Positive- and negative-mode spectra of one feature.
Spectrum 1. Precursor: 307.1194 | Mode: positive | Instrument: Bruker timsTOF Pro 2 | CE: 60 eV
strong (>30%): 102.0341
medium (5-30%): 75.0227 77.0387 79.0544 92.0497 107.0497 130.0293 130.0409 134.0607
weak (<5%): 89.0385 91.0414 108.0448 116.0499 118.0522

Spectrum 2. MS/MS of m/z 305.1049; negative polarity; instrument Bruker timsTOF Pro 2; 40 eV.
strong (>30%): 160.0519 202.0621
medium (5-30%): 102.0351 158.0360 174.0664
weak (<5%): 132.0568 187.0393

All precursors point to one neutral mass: 306.1121 from 307.1194 as [M+H]+, 306.1122 from 305.1049 as [M-H]-.
1. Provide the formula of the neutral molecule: C17H14N4O2
2. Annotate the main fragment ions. from the [M+H]+ precursor, 130.0409 C7H4N3+; 130.0293 C8H4NO+; 102.0341 C7H4N+; 77.0387 C6H5+; 75.0227 C6H3+
3. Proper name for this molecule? 3-cyano-N-[4-methyl-3-(5-methylfuran-2-yl)-1H-pyrazol-5-yl]benzamide
4. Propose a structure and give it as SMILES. Cc1ccc(-c2n[nH]c(NC(=O)c3cccc(C#N)c3)c2C)o1
